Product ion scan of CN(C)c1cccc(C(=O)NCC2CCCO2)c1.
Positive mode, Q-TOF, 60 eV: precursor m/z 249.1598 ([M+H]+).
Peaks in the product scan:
Dominant [> 30 %]: 77.039; 104.050; 105.058; 91.055
Intermediate [5–30 %]: 118.066; 120.081; 79.055; 103.055; 78.047; 92.062; 93.057; 79.042
Ion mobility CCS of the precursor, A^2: 160.1
